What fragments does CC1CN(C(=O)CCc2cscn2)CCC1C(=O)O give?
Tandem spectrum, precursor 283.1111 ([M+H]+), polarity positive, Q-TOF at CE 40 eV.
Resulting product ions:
> 30 %: m/z 140.017 [C6H6NOS+]; 112.022 [C5H6NS+]
5–30 %: m/z 98.007 [C4H4NS+]; 85.012
≤ 5 %: m/z 144.103 [C7H14NO2+]
